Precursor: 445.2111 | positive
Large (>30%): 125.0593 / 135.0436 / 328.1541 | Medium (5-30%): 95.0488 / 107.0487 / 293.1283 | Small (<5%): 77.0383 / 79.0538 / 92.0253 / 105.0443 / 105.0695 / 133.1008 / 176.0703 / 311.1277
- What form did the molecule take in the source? [M+H]+
- Exact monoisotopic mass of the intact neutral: 444.2049
- Suggest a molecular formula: C27H28N2O4
- Which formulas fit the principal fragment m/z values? 328.1541 C19H22NO4+, 293.1283 C18H17N2O2+, 135.0436 C8H7O2+, 133.1008 C10H13+, 125.0593 C7H9O2+, 107.0487 C7H7O+, 95.0488 C6H7O+
- What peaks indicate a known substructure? 135.0436 = methylenedioxybenzyl or methoxybenzoyl
- Note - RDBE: 15
- Which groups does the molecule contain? amide; methoxy; benzene ring; indole
- Structure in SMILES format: c1(OC)cc(C(CNC(=O)c2cccc(OC)c2)c2c[nH]c3ccccc23)ccc1OCC
- MS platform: Orbitrap ID-X
- Energy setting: merged NCE 15/20/60
